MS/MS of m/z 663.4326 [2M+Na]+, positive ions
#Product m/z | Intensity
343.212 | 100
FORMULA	C17H28N4O2
RDBE	6
INSTRUMENT	Bruker timsTOF Pro 2
COLLISION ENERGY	40 eV
CCS	249.1
